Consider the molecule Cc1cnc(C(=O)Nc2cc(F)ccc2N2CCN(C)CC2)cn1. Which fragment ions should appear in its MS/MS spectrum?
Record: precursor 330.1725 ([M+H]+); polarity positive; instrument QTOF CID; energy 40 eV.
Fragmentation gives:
M (5 to 30%) | 121.040,137.051,190.077,204.094,207.117,218.109,229.088,236.119,241.089
S (over 30%) | 93.045,255.104
CCS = 175.9
